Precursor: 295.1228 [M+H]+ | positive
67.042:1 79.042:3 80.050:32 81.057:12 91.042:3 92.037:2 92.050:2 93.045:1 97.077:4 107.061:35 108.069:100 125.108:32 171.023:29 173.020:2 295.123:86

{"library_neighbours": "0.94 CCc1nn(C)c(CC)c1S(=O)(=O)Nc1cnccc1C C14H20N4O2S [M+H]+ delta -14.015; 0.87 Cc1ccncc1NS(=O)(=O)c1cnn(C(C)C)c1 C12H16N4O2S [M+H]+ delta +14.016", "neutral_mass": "294.1150", "candidate_formulas": "C13H18N4O2S (+1.6 ppm), C10H19FN4O3S (-2.3 ppm), C10H16F6N2O (-3.9 ppm), C12H22O6S (+6.2 ppm), C11H17F3N4S (+9.9 ppm); 32 CHNOPSFCl formulas within 10 ppm", "formula": "C13H18N4O2S", "fragments": "108.069 C6H8N2+, 107.061 C6H7N2+, 80.050 C5H6N+", "rdbe": "7", "groups": "sulfonamide; pyridine; pyrazole", "smiles": "CCn1nc(C)c(S(=O)(=O)Nc2cccnc2C)c1C", "instrument": "Bruker timsTOF Pro 2", "collision_energy": "stepped 20/40/60 eV", "ccs": "169.4"}
